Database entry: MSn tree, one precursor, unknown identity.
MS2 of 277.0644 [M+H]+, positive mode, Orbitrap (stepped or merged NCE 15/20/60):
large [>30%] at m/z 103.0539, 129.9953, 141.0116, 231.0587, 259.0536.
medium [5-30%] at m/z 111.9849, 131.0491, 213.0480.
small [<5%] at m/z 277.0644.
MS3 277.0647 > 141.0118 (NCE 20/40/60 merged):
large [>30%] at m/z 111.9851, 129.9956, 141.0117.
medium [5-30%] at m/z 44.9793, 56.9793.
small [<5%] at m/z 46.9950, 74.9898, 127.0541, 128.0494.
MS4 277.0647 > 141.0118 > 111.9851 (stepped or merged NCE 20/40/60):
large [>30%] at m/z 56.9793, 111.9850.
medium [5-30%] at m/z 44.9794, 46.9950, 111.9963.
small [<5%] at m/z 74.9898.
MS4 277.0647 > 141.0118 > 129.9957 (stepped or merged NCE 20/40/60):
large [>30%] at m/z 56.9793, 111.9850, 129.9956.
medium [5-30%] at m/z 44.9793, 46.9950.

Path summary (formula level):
C13H13N2O3S+ -(C8H8O2)-> C5H5N2OS+ -(CH3N)-> C4H2NOS+
{"formula": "C13H12N2O3S", "smiles": "O=C(NCC(C(=O)O)c1ccccc1)c1cscn1"}
